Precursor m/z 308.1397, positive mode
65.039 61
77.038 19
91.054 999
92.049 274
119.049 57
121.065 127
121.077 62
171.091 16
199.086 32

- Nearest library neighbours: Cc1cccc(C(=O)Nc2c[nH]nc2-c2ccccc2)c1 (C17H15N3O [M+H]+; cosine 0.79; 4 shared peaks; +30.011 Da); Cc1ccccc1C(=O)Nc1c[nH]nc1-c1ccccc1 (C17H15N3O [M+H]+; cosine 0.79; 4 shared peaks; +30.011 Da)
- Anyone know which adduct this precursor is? [M+H]+
- Neutral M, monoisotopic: 307.1321
- Possible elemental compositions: C18H17N3O2 (+1.1 ppm), C16H16F3N3 (+9.1 ppm), C14H13N9 (+9.9 ppm); 31 CHNOPSFCl formulas within 10 ppm
- Which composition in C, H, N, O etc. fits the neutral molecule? C18H17N3O2
- Precursor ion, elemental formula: C18H18N3O2+
- Identify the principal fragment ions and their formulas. 121.065 C8H9O+; 92.049 C6H6N+; 91.054 C7H7+
- Please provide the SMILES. N#CCCN(Cc1ccccn1)C(=O)C1Cc2ccccc2O1
- Instrument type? Bruker timsTOF Pro 2
- CE: 60 eV
- Collision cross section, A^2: 168.2
